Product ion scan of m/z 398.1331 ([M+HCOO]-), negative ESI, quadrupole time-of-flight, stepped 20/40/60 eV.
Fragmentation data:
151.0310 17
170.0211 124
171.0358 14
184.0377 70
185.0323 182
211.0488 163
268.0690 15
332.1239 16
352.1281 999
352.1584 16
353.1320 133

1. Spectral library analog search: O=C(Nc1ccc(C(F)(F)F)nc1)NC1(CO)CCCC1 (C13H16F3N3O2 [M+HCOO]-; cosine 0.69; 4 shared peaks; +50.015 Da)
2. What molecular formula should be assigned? C17H18F3N3O2
3. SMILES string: N#Cc1ccc(NC2CCN(C3CCOCC3)C2=O)cc1C(F)(F)F
